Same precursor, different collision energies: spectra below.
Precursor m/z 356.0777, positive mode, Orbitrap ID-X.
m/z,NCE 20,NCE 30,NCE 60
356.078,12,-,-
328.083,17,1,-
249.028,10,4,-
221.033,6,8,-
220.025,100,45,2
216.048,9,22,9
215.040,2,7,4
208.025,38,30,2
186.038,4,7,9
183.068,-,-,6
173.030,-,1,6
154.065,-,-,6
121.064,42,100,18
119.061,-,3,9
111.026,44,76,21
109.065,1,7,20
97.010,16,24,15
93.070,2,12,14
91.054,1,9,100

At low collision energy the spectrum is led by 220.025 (C11H10NS2+); at high energy, 91.054 (C7H7+) takes over.
1. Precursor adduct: [M+H-H2O]+
2. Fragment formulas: 328.083 C18H18NOS2+, 220.025 C11H10NS2+, 208.025 C10H10NS2+, 121.064 C8H9O+, 111.026 C6H7S+, 109.065 C7H9O+, 97.010 C5H5S+, 93.070 C7H9+
3. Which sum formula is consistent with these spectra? C19H19NO3S2
4. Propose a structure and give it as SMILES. C(O)(CNC(=O)COc1ccccc1C)(c1cccs1)c1cccs1
